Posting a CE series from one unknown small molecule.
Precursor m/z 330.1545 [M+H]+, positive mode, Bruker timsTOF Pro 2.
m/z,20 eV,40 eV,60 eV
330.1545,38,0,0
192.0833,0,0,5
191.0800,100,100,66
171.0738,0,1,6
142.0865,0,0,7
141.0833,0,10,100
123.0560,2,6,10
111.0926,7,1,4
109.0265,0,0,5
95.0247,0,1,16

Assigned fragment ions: 191.0800 C8H10F3N2+, 123.0560 C6H7N2O+, 95.0247 C4H3N2O+. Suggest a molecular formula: C14H18F3N5O. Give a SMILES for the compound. CCn1ccc(C(=O)NC(c2c(C)nn(C)c2C)C(F)(F)F)n1.
